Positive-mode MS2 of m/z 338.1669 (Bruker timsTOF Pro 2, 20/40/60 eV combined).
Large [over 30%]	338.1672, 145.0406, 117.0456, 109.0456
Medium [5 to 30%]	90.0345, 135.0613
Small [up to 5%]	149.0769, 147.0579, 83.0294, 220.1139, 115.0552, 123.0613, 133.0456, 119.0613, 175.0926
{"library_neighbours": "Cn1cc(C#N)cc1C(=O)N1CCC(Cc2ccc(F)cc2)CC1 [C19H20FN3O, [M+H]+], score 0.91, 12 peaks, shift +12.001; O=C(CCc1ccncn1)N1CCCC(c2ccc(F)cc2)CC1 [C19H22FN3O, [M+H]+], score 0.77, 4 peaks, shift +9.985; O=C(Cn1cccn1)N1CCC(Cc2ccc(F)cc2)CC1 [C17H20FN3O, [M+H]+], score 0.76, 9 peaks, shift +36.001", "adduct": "[M+H]+", "formula": "C20H20FN3O", "precursor_ion": "C20H21FN3O+", "fragments": "149.0769 C10H10F+, 145.0406 C8H5N2O+, 135.0613 C9H8F+, 109.0456 C7H6F+", "diagnostic_ions": "109.0456 = fluorobenzyl", "groups": "amide; benzene ring; piperidine; pyrazole; aryl fluoride", "smiles": "O=C(c1cccc2[nH]ncc12)N1CCC(Cc2cccc(F)c2)CC1"}
